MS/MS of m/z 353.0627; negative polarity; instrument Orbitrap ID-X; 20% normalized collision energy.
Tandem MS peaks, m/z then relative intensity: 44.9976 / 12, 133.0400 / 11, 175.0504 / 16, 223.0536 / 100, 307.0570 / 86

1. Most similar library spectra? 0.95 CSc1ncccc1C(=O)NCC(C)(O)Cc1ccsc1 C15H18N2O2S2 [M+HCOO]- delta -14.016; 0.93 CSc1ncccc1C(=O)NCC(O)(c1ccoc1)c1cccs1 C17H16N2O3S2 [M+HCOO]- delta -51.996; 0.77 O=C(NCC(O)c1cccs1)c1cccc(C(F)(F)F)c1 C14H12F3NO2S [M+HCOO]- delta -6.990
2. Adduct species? [M+HCOO]-
3. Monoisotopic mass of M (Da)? 308.0653
4. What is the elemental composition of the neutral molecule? C14H16N2O2S2
5. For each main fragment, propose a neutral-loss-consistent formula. 307.0570 C14H15N2O2S2-; 223.0536 C10H11N2O2S-; 175.0504 C9H7N2O2-; 133.0400 C7H5N2O-
6. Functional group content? amide, alcohol, thioether, pyridine, thiophene
7. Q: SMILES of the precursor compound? CSc1ncccc1C(=O)NCC(C)(O)c1cccs1
